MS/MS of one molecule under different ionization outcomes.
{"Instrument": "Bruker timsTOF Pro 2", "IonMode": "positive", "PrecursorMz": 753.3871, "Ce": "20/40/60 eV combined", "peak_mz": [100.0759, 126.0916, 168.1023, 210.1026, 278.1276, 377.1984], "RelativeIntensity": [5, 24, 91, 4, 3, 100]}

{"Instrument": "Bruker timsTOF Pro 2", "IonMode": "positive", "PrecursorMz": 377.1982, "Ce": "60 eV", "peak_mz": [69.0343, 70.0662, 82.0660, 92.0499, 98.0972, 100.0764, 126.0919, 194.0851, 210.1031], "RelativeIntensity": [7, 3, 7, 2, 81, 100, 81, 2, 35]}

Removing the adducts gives 376.1899 from 753.3871 as [2M+H]+, 376.1909 from 377.1982 as [M+H]+.
{"formula": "C22H24N4O2", "fragments": "from the [M+H]+ precursor, 210.1031 C13H12N3+, 126.0919 C7H12NO+, 100.0764 C5H10NO+, 98.0972 C6H12N+, 82.0660 C5H8N+", "name": "N-[2-(1H-1,3-benzodiazol-2-yl)phenyl]-3-(2-oxopiperidin-1-yl)butanamide", "smiles": "CC(CC(=O)Nc1ccccc1-c1nc2ccccc2[nH]1)N1CCCCC1=O"}
